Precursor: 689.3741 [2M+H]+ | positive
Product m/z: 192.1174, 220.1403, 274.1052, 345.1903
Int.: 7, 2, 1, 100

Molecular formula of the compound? C16H23F3N4O. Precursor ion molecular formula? C32H47F6N8O2+. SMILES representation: CN(C)c1ccnc(C(=O)N2CCN(CC(F)(F)F)CC2(C)C)c1. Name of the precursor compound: 2-[2,2-dimethyl-4-(2,2,2-trifluoroethyl)piperazine-1-carbonyl]-N,N-dimethylpyridin-4-amine. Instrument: Bruker timsTOF Pro 2. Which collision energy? 40 eV.
